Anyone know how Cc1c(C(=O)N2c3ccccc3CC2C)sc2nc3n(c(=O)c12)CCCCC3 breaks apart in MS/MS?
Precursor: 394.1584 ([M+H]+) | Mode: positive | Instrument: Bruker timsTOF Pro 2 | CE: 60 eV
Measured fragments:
{"mz_array": [96.081, 110.006, 118.065, 132.081, 134.097, 138.001, 140.016, 142.066, 165.996, 178.020, 179.028, 191.028, 200.094, 205.043, 206.015, 207.022, 219.023, 233.074, 235.085, 261.070],
 "intensity_array": [40, 20, 21, 23, 11, 30, 10, 12, 93, 10, 19, 41, 11, 11, 38, 40, 45, 45, 14, 100],
 "annotation": ["", "", "C8H8N+", "C9H10N+", "C9H12N+", "", "", "C10H8N+", "", "C8H6N2OS+", "C8H7N2OS+", "C9H7N2OS+", "", "C10H9N2OS+", "C9H6N2O2S+", "C9H7N2O2S+", "", "C12H13N2OS+", "", ""]}
